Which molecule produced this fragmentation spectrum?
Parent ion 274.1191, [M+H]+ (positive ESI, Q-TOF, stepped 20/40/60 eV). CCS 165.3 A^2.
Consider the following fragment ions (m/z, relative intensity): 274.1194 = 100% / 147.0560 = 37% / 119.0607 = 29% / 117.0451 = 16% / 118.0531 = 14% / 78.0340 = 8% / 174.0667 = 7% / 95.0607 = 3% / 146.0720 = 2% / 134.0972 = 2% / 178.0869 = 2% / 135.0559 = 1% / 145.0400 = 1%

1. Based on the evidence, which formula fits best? C14H15N3O3
2. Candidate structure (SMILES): c1c(C(=O)N2CCC(C)(C(=O)O)C2)ccc2nccn12
3. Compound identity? 1-{imidazo[1,2-a]pyridine-6-carbonyl}-3-methylpyrrolidine-3-carboxylic acid
